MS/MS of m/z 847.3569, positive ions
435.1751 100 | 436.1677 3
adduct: [2M+Na]+
neutral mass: 412.1835
formula: C18H23F3N6O2
rdbe: 9
instrument: Bruker timsTOF Pro 2
collision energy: 40 eV
ccs: 280.1
